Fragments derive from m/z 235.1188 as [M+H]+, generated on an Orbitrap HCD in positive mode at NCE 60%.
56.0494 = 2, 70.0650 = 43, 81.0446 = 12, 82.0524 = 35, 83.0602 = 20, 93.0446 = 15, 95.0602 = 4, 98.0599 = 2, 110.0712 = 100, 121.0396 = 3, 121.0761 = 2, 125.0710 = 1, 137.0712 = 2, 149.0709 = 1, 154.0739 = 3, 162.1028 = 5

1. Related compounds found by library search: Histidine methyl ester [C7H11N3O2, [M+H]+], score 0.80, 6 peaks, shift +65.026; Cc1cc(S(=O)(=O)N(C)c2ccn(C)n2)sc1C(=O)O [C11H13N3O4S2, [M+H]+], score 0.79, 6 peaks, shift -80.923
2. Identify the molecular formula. C11H14N4O2
3. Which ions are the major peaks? 110.0712 C5H8N3+; 93.0446 C5H5N2+; 83.0602 C4H7N2+; 82.0524 C4H6N2+; 70.0650 C4H8N+
4. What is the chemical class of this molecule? Amino acids, peptides, and analogues
5. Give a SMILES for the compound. O=C1NC(Cc2cnc[nH]2)C(=O)N2CCCC12
6. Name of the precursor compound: Cyclo(his-pro)
